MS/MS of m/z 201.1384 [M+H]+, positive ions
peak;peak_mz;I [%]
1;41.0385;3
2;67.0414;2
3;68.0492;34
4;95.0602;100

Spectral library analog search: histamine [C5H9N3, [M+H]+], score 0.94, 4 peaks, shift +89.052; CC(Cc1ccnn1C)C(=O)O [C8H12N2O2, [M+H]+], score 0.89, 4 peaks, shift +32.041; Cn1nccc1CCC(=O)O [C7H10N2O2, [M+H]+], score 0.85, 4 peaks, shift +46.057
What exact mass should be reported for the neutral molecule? 200.1313
Formula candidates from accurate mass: C13H16N2 (-1.1 ppm)
Which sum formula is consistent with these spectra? C13H16N2
Sum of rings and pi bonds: 7
Any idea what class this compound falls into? Benzenoids > Benzene and substituted derivatives > Xylenes
Compound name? 4-[(1S)-1-(2,3-dimethylphenyl)ethyl]-1H-imidazole
Elucidated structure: Cc1cccc(C(C)c2cnc[nH]2)c1C
Instrument: Orbitrap ID-X
Energy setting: NCE 60%
